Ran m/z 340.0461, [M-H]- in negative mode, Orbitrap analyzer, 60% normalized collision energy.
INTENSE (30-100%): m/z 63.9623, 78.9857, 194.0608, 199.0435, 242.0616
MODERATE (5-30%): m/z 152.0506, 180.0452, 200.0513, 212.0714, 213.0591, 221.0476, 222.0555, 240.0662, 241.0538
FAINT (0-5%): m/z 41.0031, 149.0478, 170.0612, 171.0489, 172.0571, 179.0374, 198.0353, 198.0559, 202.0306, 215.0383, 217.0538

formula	C15H13F2NO4S
class	Diphenylethers
smiles	CC(=O)c1ccc(NS(C)(=O)=O)c(Oc2ccc(F)cc2F)c1
